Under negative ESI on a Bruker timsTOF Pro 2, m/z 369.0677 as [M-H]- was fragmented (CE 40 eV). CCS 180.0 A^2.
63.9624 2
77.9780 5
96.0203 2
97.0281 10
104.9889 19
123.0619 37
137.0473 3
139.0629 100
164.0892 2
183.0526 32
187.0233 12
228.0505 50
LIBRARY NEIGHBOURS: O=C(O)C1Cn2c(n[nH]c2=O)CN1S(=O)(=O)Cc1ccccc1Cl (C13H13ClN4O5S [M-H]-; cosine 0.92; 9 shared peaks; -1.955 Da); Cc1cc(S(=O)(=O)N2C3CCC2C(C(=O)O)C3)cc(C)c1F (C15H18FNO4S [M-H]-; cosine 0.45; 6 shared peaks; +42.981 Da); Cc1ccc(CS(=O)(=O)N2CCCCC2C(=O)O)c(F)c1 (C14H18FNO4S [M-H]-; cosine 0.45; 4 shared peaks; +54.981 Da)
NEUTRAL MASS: 370.0747
CANDIDATE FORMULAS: C13H21F2N2O2PS2 (-0.1 ppm), C14H15FN4O5S (+0.7 ppm), C24H15ClO2 (-2.9 ppm), C22H11F5 (-8.4 ppm); 163 CHNOPSFCl formulas within 10 ppm
FORMULA: C14H15FN4O5S
PRECURSOR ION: C14H14FN4O5S-
FRAGMENTS: 228.0505 C10H11FNO2S-, 187.0233 C8H8FO2S-, 183.0526 C6H7N4O3-, 139.0629 C5H7N4O-, 137.0473 C5H5N4O-, 123.0619 C8H8F-, 77.9780 CH2O2S-
SMILES: Cc1ccc(CS(=O)(=O)N2Cc3n[nH]c(=O)n3CC2C(=O)O)cc1F
